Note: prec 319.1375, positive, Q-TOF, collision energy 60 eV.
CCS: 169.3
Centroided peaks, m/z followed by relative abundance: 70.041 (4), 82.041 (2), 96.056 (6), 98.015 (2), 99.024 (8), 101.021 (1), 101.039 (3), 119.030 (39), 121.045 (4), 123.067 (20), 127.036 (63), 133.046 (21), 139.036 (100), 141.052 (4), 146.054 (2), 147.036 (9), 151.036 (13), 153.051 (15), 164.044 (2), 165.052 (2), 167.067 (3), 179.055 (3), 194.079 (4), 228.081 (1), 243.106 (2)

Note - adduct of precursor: [M+H]+. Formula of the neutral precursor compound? C16H16F2N4O. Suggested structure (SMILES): O=C(N1CCn2ncnc2C1)C1(c2ccc(F)cc2F)CCC1.
